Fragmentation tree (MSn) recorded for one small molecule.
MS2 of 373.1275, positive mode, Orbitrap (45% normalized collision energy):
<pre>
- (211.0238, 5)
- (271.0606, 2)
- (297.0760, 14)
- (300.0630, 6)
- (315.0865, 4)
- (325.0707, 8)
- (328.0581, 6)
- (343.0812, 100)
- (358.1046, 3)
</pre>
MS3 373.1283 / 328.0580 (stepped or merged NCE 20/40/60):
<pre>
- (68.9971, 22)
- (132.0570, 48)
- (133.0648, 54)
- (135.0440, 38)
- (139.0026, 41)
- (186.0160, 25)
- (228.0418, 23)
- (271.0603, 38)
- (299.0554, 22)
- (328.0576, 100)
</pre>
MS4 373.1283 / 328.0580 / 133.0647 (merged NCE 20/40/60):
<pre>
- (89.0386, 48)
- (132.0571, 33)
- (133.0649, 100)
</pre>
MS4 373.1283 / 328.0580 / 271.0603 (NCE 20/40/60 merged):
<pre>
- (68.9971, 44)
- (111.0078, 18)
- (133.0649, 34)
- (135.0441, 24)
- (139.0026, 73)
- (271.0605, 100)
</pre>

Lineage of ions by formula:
C20H21O7+, minus C3H9 gives C17H12O7+
Adduct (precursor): [M+H]+. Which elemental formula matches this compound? C20H20O7. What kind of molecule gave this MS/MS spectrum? Phenylpropanoids and polyketides > Flavonoids > O-methylated flavonoids. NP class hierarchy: Shikimates and Phenylpropanoids > Flavonoids. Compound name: Tangeretin. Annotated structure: COc1ccc(-c2cc(=O)c3c(OC)c(OC)c(OC)c(OC)c3o2)cc1. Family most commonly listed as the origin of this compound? Rutaceae.
